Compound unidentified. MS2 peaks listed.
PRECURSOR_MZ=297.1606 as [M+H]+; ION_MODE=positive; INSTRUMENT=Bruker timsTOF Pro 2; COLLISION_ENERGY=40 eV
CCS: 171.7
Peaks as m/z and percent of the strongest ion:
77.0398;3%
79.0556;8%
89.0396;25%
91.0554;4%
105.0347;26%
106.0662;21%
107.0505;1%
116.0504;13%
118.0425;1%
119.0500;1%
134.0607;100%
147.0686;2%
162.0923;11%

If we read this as [M+H]+, the neutral should be 297.1606 - 1.0073 = 296.1533 Da.
Mass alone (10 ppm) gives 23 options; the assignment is C18H20N2O2, error +2.9 ppm, RDBE 10.
Explaining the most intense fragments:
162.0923 C10H12NO+, loss of C8H9NO
134.0607 C8H8NO+, loss of C10H13NO
116.0504 C8H6N+, loss of C10H15NO2
106.0662 C7H8N+, loss of C11H13NO2
105.0347 C7H5O+, loss of C11H16N2O; benzoyl
89.0396 C7H5+, loss of C11H16N2O2
79.0556 C6H7+, loss of C12H14N2O2
We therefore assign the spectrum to Cc1ccc2c(c1)OC(C)CN2C(=O)c1ccc(CN)cc1, a compound of formula C18H20N2O2.
The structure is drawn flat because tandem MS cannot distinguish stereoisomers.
